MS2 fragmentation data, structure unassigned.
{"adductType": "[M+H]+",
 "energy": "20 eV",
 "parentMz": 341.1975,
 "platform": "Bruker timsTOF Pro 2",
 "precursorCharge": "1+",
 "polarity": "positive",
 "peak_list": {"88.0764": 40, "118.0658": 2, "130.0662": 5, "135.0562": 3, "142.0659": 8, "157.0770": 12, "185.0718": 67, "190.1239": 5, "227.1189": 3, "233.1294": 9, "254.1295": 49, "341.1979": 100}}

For [M+H]+ the neutral molecule weighs 341.1975 - 1.0073 = 340.1902.
Tolerance 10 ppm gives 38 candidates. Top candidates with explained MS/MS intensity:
C10H26FN8O2P +0.5 ppm, 70%
C19H24N4O2 +0.9 ppm, 100%
C9H22F2N10O2 +2.0 ppm, 95%
Looks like C19H24N4O2 is the answer: fragments fit, +0.9 ppm, RDBE 10.
Fragment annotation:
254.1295 C15H16N3O+, loss of morpholine (C4H9NO)
190.1239 C12H16NO+, loss of C7H9N3O
157.0770 C10H9N2+, loss of C9H16N2O2
142.0659 C10H8N+, loss of C9H17N3O2
135.0562 C7H7N2O+, loss of C12H18N2O
130.0662 C9H8N+, loss of C10H17N3O2
88.0764 C4H10NO+, loss of C15H15N3O
Parts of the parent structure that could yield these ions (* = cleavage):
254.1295 *C(CNc1oc(C(C)C)nc1C#N)c1ccccc1
190.1239 *CC(c1ccccc1)N1CCOCC1
135.0562 *c1oc(C(C)C)nc1C#N
88.0764 *N1CCOCC1
In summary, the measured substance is CC(C)c1nc(C#N)c(NCC(c2ccccc2)N2CCOCC2)o1, of composition C19H24N4O2.
